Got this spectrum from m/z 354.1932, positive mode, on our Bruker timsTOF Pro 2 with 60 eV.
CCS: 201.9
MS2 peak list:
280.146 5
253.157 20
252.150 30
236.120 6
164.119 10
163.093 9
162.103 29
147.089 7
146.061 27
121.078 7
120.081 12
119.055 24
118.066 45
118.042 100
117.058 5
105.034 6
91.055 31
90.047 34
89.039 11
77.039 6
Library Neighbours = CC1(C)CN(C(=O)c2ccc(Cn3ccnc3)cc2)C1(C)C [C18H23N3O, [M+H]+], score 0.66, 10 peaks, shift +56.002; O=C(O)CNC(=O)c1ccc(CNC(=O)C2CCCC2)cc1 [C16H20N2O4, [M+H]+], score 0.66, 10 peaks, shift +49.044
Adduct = [M+H]+
Neutral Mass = 353.1852
Formula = C19H23N5O2
Diagnostic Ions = 91.055 = benzyl/tropylium
Groups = amide, benzene ring, pyrimidine
Smiles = Cc1nc2c(c(NCc3ccc(C(=O)NCC(N)=O)cc3)n1)CCCC2
